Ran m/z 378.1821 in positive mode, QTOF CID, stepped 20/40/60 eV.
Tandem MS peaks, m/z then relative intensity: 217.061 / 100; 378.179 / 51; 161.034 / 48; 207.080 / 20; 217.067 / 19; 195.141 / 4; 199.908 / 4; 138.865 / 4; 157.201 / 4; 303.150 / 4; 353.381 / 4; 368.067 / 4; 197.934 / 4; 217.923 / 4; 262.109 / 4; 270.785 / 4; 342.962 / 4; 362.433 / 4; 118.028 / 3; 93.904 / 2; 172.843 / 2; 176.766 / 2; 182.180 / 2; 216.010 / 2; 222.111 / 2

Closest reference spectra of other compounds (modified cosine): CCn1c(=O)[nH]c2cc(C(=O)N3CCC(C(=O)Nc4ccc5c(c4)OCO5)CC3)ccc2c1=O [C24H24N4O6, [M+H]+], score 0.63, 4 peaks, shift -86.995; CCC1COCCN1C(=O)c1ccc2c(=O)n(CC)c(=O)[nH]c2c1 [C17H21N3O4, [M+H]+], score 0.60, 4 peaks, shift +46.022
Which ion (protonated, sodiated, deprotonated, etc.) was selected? [M+H-NH3]+
MolecularFormula: C22H26N4O3
Structure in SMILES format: c1cc(C(N)CNC(=O)c2ccc3c(=O)n(CC)c(=O)[nH]c3c2)ccc1C(C)C
Which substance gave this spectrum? N-{2-amino-2-[4-(propan-2-yl)phenyl]ethyl}-3-ethyl-2,4-dioxo-1,2,3,4-tetrahydroquinazoline-7-carboxamide
